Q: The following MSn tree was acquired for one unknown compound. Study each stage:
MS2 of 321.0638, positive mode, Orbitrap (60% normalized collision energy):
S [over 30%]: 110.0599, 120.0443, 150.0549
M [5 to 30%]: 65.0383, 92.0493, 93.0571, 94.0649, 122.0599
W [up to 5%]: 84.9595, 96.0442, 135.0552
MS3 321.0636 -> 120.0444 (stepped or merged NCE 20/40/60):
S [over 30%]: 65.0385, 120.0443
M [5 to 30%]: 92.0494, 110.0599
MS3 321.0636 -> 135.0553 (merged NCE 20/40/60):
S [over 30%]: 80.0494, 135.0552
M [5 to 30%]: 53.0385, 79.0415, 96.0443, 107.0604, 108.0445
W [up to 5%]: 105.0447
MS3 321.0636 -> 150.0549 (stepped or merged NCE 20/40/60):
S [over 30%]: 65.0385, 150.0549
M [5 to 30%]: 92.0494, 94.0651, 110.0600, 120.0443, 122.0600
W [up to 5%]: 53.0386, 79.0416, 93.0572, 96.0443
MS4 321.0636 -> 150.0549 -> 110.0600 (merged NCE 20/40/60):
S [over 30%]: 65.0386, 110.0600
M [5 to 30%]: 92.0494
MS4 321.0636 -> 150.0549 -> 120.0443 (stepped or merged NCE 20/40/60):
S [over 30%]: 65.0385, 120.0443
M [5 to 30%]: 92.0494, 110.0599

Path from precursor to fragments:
C15H14ClN2O4+ -(C8H8ClNO3)-> C7H6NO+
C15H14ClN2O4+ -(C7H6ClNO2)-> C8H8NO2+ -(C2O)-> C6H8NO+
C15H14ClN2O4+ -(C7H6ClNO2)-> C8H8NO2+ -(CH2O)-> C7H6NO+
Question: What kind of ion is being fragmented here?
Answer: [M+H]+
Question: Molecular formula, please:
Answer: C15H13ClN2O4
Question: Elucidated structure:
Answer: COC(=O)c1cccnc1COc1ccc(Cl)cc1C(N)=O
